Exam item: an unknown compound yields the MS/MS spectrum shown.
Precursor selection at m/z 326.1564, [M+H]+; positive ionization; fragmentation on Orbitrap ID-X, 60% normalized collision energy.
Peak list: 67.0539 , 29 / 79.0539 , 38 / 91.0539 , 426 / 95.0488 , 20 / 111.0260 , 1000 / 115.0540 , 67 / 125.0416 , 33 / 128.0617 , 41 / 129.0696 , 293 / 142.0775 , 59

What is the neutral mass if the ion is [M+H]+? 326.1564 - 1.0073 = 325.1491 Da.
Of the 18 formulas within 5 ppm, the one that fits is C20H23NOS (-2.8 ppm, RDBE 10).
Working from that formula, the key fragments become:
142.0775 C11H10+, loss of C9H14NOS
129.0696 C10H9+, loss of C10H15NOS
115.0540 C9H7+, loss of C11H17NOS
111.0260 C6H7S+, loss of C14H17NO
91.0539 C7H7+, loss of C13H17NOS; benzyl/tropylium
These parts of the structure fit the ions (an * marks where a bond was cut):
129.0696 *C1(*)CC(c2ccccc2)C1
115.0540 *CC(C*)c1ccccc1
111.0260 *Cc1sccc1C
91.0539 *C(*)c1ccccc1
On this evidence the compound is 3-(3-methylthiophen-2-yl)-1-{6-phenyl-2-azaspiro[3.3]heptan-2-yl}propan-1-one (C20H23NOS), SMILES Cc1ccsc1CCC(=O)N1CC2(CC(c3ccccc3)C2)C1.
